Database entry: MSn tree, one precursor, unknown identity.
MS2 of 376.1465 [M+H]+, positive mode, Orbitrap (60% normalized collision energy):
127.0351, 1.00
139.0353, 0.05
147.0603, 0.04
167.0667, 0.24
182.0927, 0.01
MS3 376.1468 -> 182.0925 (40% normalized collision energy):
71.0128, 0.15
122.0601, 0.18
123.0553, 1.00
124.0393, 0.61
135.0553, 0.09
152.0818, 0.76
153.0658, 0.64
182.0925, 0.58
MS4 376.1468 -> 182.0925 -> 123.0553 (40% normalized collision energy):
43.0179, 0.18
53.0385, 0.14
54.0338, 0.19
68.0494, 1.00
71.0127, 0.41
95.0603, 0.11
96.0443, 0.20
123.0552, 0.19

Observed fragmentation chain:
C19H20F2N3O3+ -(C11H8F2O)-> C8H12N3O2+ -(C2H5NO)-> C6H7N2O+
Q: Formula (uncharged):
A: C19H19F2N3O3
Q: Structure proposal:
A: O=C(NCc1nc2c(c(=O)[nH]1)COCC2)C1(c2c(F)cccc2F)CCC1
